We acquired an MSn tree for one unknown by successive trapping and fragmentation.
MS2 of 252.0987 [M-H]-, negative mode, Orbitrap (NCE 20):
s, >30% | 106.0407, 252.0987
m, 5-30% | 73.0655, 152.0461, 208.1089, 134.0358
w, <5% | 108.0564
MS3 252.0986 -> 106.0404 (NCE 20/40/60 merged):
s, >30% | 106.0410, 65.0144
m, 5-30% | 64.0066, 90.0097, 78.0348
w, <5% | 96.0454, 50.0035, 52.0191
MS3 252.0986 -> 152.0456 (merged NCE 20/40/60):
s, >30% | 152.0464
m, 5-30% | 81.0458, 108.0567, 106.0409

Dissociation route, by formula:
C11H14N3O4- -(C6H10O4)-> C5H4N3-
C11H14N3O4- -(C5H8O2)-> C6H6N3O2-
{"formula": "C11H15N3O4", "smiles": "CC(C)(C)OC(=O)N1Cc2[nH]ncc2C1C(=O)O", "name": "(R)-5-(TERT-BUTOXYCARBONYL)-2,4,5,6-TETRAHYDROPYRROLO[3,4-C]PYRAZOLE-4-CARBOXYLIC ACID"}
